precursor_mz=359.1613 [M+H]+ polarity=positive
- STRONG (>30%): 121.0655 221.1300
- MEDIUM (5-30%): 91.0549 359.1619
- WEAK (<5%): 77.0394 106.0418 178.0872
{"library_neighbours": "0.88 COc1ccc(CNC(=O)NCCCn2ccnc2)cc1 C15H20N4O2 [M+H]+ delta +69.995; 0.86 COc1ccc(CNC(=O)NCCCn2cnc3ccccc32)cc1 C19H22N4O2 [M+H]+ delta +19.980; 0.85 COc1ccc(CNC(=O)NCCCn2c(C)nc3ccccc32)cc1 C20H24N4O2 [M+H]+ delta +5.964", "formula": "C19H22N2O5", "fragments": "221.1300 C12H17N2O2+; 121.0655 C8H9O+; 91.0549 C7H7+", "diagnostic_ions": "91.0549 = benzyl/tropylium, 77.0394 = phenyl", "rdbe": "10", "name": "3-[2-(1,3-dioxaindan-5-yloxy)ethyl]-1-[(3-methoxyphenyl)methyl]-1-methylurea", "smiles": "COc1cccc(CN(C)C(=O)NCCOc2ccc3c(c2)OCO3)c1", "instrument": "Bruker timsTOF Pro 2", "collision_energy": "20/40/60 eV combined", "ccs": "186.6"}
